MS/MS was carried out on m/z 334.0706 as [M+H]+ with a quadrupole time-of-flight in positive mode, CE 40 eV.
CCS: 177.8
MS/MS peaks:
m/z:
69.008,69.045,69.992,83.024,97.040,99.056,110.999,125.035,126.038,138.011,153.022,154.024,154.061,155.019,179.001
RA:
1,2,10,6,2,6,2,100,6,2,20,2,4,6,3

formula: C14H12ClN5O3
name: 1-{[3-(4-chlorophenyl)-1,2,4-oxadiazol-5-yl]methyl}-3-(5-methyl-1,2-oxazol-3-yl)urea
smiles: Cc1cc(NC(=O)NCc2nc(-c3ccc(Cl)cc3)no2)no1
